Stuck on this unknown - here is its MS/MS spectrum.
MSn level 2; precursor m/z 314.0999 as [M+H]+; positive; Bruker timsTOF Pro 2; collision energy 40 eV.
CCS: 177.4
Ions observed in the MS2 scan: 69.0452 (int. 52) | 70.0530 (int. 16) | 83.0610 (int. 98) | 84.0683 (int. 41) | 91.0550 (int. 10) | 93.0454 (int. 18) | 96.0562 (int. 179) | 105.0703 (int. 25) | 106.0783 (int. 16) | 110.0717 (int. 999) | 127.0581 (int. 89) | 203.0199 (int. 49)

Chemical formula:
C13H19N3O2S2
Suggested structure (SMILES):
CN(c1cnn(C)c1)S(=O)(=O)c1ccc(C(C)(C)C)s1
Identify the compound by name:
5-tert-butyl-N-methyl-N-(1-methyl-1H-pyrazol-4-yl)thiophene-2-sulfonamide
